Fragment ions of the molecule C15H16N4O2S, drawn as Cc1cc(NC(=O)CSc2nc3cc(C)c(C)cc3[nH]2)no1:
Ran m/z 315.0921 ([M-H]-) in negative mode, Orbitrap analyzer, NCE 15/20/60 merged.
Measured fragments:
    57.975;3
    97.040;24
    145.076;16
    176.040;5
    177.048;12
    189.048;51
    217.043;100
    241.108;3
    315.090;11
